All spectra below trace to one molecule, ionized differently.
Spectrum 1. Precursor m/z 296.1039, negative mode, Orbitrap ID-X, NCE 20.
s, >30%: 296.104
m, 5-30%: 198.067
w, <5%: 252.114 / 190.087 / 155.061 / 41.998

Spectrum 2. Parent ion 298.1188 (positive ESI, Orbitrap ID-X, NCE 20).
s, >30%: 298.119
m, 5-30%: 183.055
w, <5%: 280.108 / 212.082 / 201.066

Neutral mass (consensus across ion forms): 297.1112 from 296.1039 as [M-H]-; 297.1115 from 298.1188 as [M+H]+
Identify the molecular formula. C16H15N3O3. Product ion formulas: from the [M-H]- precursor, 252.114 C15H14N3O-, 198.067 C11H8N3O-. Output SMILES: O=C(NCC1(C(=O)O)CC1)c1ccc(-c2ccccn2)nc1.
